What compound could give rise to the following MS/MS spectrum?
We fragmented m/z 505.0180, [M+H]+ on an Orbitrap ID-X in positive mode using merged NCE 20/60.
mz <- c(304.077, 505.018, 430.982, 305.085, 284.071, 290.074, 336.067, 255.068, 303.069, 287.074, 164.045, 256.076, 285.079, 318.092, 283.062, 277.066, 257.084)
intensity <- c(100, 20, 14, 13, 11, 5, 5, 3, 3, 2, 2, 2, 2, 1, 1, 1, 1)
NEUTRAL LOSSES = C3H6O2 (C3H6O2 (methyl acetate or propionic acid)) to 430.982
FORMULA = C17H15F2IN4O4
CLASS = Pyridopyrimidines / Pyrido2,3-dpyrimidines
SMILES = Cn1c(=O)c(F)c(Nc2ccc(I)cc2F)c2c(=O)n(CC(O)CO)cnc21
